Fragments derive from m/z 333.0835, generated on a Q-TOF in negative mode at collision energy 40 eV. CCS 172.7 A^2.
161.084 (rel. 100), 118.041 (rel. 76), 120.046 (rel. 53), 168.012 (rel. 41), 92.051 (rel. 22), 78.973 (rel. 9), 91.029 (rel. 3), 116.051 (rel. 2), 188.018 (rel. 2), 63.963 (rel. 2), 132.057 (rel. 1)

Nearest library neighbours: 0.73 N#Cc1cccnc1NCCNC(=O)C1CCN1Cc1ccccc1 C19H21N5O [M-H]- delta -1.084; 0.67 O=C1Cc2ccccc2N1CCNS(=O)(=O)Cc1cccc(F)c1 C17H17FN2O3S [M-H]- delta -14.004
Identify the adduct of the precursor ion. [M-H]-
Formulas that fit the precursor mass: C15H15FN4O2S (+2.4 ppm), C11H24Cl2N2O3S (+6.9 ppm), C20H15FN2S (-9.6 ppm); 92 CHNOPSFCl formulas within 10 ppm
Which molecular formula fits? C15H15FN4O2S
Parent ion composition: C15H14FN4O2S-
Propose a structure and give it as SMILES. c1cccc(F)c1CS(=O)(=O)NCCNc1ncccc1C#N
